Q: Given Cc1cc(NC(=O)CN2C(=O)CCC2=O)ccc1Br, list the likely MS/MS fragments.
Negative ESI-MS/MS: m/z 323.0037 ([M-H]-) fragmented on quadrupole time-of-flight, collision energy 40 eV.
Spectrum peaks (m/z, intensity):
strong (>30%): 98.024 [C4H4NO2-]
medium (5-30%): 78.918 [Br-] 112.040 [C5H6NO2-] 183.976 [C7H7BrN-]
